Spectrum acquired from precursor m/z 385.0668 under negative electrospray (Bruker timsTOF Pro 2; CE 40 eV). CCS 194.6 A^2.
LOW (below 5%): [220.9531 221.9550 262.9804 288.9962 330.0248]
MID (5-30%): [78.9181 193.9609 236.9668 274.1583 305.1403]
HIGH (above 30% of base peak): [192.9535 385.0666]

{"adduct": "[M-H]-", "formula": "C18H19BrN4O", "smiles": "Cc1nn(C)cc1C1CCCN1C(=O)c1cc2c(Br)cccc2[nH]1"}
